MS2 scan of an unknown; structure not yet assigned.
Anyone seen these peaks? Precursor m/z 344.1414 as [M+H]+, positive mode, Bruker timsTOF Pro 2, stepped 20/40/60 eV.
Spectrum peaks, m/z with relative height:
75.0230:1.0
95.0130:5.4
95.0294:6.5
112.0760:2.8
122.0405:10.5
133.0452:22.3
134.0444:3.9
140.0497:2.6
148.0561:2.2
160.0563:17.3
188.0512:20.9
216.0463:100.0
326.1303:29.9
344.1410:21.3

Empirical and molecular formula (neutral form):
C18H18FN3O3
Structure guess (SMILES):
O=C(NCC1CCCC(=O)N1)c1ccc(Oc2ccc(F)cc2)nc1
Identify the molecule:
6-(4-fluorophenoxy)-N-{[(2R)-6-oxopiperidin-2-yl]methyl}pyridine-3-carboxamide
